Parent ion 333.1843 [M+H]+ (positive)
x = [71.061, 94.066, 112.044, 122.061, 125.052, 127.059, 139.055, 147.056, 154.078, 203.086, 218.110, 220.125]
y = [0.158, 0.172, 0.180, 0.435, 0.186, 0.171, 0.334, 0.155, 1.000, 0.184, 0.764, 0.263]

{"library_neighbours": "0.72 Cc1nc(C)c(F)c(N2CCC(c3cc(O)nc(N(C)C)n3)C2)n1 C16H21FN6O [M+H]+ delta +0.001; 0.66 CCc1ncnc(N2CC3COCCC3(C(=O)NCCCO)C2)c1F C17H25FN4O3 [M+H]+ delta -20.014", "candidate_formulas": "C8H23ClF2N10 (+2.0 ppm), C16H21FN6O (+2.8 ppm), C21H23F3 (+5.5 ppm), C13H25FN6OS (-7.3 ppm), C13H27F3N2O2S (+7.5 ppm); 34 CHNOPSFCl formulas within 10 ppm", "formula": "C16H21FN6O", "precursor_ion": "C16H22FN6O+", "fragments": "154.078 C7H9FN3+, 147.056 C8H7N2O+, 125.052 C6H6FN2+, 112.044 C5H5FN2+", "smiles": "CCc1ncnc(N2CCC(c3cc(O)nc(N(C)C)n3)C2)c1F", "instrument": "Bruker timsTOF Pro 2", "collision_energy": "60 eV", "ccs": "179.1"}
